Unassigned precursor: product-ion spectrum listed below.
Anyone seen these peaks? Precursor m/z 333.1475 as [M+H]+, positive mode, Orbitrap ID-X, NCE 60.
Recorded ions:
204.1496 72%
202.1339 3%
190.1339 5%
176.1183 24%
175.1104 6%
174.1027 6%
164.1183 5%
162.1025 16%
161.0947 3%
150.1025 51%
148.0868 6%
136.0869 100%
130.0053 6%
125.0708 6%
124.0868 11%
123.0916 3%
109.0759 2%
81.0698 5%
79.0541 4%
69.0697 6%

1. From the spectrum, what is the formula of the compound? C17H21ClN4O
2. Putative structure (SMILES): CCc1cnc(N2CCC(COc3ccncc3Cl)CC2)nc1
